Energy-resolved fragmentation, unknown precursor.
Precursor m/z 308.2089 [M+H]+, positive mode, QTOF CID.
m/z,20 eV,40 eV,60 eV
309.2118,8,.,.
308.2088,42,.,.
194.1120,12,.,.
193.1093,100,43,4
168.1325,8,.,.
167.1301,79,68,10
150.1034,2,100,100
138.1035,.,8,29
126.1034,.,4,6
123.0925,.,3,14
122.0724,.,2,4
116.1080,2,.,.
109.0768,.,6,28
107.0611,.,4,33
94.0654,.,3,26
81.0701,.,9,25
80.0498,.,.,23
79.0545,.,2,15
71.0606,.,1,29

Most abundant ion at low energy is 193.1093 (C9H13N4O+); at high energy it is 150.1034 (C8H12N3+).
Which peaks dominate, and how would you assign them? 193.1093 C9H13N4O+, 167.1301 C8H15N4+, 150.1034 C8H12N3+, 138.1035 C7H12N3+, 123.0925 C7H11N2+, 109.0768 C6H9N2+, 107.0611 C6H7N2+, 94.0654 C6H8N+. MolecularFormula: C15H25N5O2. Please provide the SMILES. Cc1cc(CNC(=O)NC2(CO)CCCC2)nc(N(C)C)n1.
